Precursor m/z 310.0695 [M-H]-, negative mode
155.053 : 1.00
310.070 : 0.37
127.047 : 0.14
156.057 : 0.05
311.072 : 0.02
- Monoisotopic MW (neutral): 311.0762
- MolecularFormula: C13H17N3O2S2
- Structure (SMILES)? COC(=O)c1csc(CSc2nnc(C(C)(C)C)[nH]2)c1
- Which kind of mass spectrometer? Bruker timsTOF Pro 2
- CE: stepped 20/40/60 eV
- CCS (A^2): 176.8
